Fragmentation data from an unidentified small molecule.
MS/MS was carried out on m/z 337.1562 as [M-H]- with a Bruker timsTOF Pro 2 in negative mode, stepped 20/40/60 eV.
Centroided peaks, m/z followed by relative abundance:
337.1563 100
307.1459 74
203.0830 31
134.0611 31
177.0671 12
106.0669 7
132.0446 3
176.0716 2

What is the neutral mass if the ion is [M-H]-? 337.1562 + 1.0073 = 338.1635 Da.
Accurate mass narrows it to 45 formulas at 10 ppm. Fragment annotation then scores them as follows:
C13H22N8OS -0.7 ppm, 100%
C20H22N2O3 +1.3 ppm, 100%
C17H23FN2O4 -2.1 ppm, 100%
C15H23ClN6O +3.8 ppm, 100%
C14H23N6O2P +4.3 ppm, 100%
Result: C20H22N2O3 (+1.3 ppm, RDBE 11). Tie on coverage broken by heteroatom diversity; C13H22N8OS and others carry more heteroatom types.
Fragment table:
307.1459 C19H19N2O2-, loss of formaldehyde (CH2O)
203.0830 C11H11N2O2-, loss of C9H10O
177.0671 C9H9N2O2-, loss of C11H12O
134.0611 C8H8NO-, loss of C12H13NO2
106.0669 C7H8N-, loss of C13H13NO3
In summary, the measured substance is C(=O)(NC1CC(CO)(c2ccccc2)C1)c1cc(C2CC2)[nH]c(=O)c1, of composition C20H22N2O3.
